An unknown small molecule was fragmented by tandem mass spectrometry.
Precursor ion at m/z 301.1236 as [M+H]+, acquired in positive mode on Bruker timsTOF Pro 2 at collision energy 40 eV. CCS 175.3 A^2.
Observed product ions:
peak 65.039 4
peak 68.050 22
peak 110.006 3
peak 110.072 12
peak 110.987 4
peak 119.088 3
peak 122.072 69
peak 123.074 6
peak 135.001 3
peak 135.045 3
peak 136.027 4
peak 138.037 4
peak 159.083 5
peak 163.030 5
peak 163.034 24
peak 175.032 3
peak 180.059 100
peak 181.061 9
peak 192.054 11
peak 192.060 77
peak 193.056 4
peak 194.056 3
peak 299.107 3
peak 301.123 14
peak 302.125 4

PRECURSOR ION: C14H17N6S+
FORMULA: C14H16N6S
SMILES: CCc1nc(NCc2nc(C3CC3)n[nH]2)c2ccsc2n1
